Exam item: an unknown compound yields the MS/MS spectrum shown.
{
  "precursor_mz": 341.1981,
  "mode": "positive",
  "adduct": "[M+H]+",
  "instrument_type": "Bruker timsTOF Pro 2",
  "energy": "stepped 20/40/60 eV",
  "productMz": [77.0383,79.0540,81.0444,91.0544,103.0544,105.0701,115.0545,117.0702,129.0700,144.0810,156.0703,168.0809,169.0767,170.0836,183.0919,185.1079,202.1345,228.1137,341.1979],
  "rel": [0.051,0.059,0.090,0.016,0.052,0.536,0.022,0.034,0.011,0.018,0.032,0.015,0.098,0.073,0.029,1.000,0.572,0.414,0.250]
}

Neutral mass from [M+H]+: 341.1981 - 1.0073 = 340.1908 Da.
37 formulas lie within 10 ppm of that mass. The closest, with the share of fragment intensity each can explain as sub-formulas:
C19H24N4O2 +2.6 ppm, 90%
C12H21FN10O +7.2 ppm, 92%
C14H22F2N8 -8.0 ppm, 80%
C17H23F3N4 +9.8 ppm, 76%
Rather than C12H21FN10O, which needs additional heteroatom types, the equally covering C19H24N4O2 is selected (+2.6 ppm, RDBE 10).
Fragment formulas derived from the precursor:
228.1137 C13H14N3O+, loss of C6H11NO
202.1345 C12H16N3+, loss of C7H9NO2
185.1079 C12H13N2+, loss of C7H12N2O2
169.0767 C11H9N2+, loss of C8H16N2O2
105.0701 C8H9+, loss of C11H16N4O2
Here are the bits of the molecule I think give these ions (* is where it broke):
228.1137 *C(=O)NCc1nccn1CCc1ccccc1
202.1345 *NCc1nccn1CCc1ccccc1
185.1079 *Cc1nccn1CCc1ccccc1
169.0767 *c1nccn1CCc1ccccc1
Compound: O=C(NCc1nccn1CCc1ccccc1)NC1CC2CCC1O2; Formula: C19H24N4O2
